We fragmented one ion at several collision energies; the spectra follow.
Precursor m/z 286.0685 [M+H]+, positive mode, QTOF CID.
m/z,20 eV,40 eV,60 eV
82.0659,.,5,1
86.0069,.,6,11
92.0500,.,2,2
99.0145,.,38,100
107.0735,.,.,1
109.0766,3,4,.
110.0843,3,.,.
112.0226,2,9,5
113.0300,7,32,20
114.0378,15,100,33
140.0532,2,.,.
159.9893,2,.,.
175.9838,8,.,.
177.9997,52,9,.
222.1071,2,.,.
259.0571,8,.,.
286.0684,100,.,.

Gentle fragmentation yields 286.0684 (C11H16N3O2S2+) as the main ion, while stronger fragmentation makes 99.0145 (C4H5NS+) the main ion.
fragments: 177.9997 C5H8NO2S2+; 114.0378 C5H8NS+; 113.0300 C5H7NS+; 99.0145 C4H5NS+; 86.0069 C3H4NS+
formula: C11H15N3O2S2
smiles: CCc1ncc(S(=O)(=O)NC2(C#N)CC2(C)C)s1
